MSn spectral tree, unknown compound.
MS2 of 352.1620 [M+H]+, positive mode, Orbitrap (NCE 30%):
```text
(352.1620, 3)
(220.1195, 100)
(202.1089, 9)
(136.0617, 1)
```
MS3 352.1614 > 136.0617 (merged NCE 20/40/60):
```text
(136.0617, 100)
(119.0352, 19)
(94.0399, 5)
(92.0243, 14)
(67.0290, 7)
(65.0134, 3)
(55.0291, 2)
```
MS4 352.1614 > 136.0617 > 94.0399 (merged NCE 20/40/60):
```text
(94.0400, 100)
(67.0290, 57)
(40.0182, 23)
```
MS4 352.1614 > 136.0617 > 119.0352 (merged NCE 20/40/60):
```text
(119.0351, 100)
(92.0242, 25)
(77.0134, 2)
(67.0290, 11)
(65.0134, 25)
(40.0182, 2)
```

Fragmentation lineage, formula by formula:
C15H22N5O5+ -(C10H16O5)-> C5H6N5+ -(CH2N2)-> C4H4N3+
C15H22N5O5+ -(C10H16O5)-> C5H6N5+ -(H3N)-> C5H3N4+
Assigned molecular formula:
C15H21N5O5
What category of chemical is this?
Nucleosides, nucleotides, and analogues / Purine nucleosides
Compound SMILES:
O1C(CO)C(O)C(O)C1n1cnc2c(NC3CCCC3O)ncnc21
Library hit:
N-2-Hydroxycyclopentyladenosine
